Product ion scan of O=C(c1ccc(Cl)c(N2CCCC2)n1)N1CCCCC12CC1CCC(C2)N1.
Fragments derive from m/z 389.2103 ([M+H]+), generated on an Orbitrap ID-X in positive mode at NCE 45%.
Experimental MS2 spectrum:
67.054:6[C5H7+] 69.070:3[C5H9+] 79.054:5[C6H7+] 81.070:5[C6H9+] 91.054:17[C7H7+] 93.070:6[C7H9+] 105.070:14[C8H9+] 119.085:10[C9H11+] 147.117:16[C11H15+] 164.143:5[C11H18N+] 180.138:2 181.053:100[C9H10ClN2+] 226.074:5[C10H13ClN3O+] 227.058:24 238.074:3[C11H13ClN3O+] 372.183:3[C21H27ClN3O+]
